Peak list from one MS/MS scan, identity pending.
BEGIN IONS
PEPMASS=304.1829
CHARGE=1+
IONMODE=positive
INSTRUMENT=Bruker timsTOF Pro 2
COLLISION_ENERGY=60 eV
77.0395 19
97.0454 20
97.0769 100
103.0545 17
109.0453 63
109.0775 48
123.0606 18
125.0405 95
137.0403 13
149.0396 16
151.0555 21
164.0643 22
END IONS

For [M+H]+ the neutral molecule weighs 304.1829 - 1.0073 = 303.1756.
Against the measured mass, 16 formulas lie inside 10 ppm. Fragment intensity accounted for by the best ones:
C14H23F2N3O2 -0.7 ppm, 85%
C15H27FNO2P -2.4 ppm, 63%
C17H22FN3O +3.1 ppm, 92%
C14H26FN3OS -8.0 ppm, 81%
Since C17H22FN3O explains more fragment intensity than any rival, it was chosen (+3.1 ppm, RDBE 8).
Peak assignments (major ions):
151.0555 C9H8FO+, loss of C8H15N3
149.0396 C9H6FO+, loss of C8H17N3
137.0403 C8H6FO+, loss of C9H17N3
125.0405 C7H6FO+, loss of C10H17N3
123.0606 C8H8F+, loss of C9H15N3O
109.0453 C7H6F+, loss of C10H17N3O; fluorobenzyl
103.0545 C8H7+, loss of C9H16FN3O
97.0769 C5H9N2+, loss of C12H14FNO
97.0454 C6H6F+, loss of C11H17N3O
Fragment-to-structure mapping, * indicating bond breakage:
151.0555 *c1ccc(F)cc1OC(*)(C)C
149.0396 *c1ccc(F)cc1OC(*)(C)C
97.0769 *c1cc(C)nn1C
97.0454 *c1ccc(F)cc1*
The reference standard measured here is N-[(1,3-dimethyl-1H-pyrazol-5-yl)methyl]-7-fluoro-2,2-dimethyl-3,4-dihydro-2H-1-benzopyran-4-amine, C17H22FN3O, c1cc2c(cc1F)OC(C)(C)CC2NCc1cc(C)nn1C.
